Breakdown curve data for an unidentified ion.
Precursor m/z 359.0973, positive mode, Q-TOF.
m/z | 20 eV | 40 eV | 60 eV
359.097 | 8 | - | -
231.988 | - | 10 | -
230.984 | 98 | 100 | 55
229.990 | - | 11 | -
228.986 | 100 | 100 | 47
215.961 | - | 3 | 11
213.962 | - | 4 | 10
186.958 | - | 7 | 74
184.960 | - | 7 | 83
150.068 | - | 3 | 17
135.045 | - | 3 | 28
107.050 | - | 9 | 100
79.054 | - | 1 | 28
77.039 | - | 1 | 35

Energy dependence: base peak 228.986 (C9H10BrO2+) at low CE -> 107.050 (C7H7O+) at high CE.
Which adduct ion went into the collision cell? [M+H]+. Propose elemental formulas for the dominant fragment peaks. 228.986 C9H10BrO2+; 184.960 C7H6BrO+; 150.068 C9H10O2+; 135.045 C8H7O2+; 107.050 C7H7O+; 79.054 C6H7+; 77.039 C6H5+. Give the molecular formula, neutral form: C15H23BrN2O3. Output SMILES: COc1cc(Br)c(CNCC2CN(C)CCO2)cc1OC.
